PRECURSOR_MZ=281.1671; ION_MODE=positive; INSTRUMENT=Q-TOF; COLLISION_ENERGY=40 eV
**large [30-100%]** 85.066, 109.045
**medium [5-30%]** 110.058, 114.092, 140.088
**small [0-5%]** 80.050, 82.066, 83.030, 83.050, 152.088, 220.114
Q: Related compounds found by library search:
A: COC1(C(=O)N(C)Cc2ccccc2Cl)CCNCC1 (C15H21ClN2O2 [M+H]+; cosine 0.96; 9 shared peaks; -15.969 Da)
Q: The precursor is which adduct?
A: [M+H]+
Q: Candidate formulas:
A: C12H22F2N2O3 (-0.1 ppm), C13H26FO3P (-1.9 ppm), C15H21FN2O2 (+4.0 ppm), C8H18F2N8O (+9.5 ppm); 14 CHNOPSFCl formulas within 10 ppm
Q: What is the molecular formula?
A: C15H21FN2O2
Q: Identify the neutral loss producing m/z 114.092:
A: C9H10FNO
Q: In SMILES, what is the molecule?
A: COC1(C(=O)N(C)Cc2ccccc2F)CCNCC1
